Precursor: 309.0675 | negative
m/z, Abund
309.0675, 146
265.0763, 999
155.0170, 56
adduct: [M-H]-
formula: C12H14N4O4S
smiles: Cc1cc(S(=O)(=O)NCc2nncn2C)ccc1C(=O)O
instrument: Bruker timsTOF Pro 2
collision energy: 20 eV
ccs: 162.4
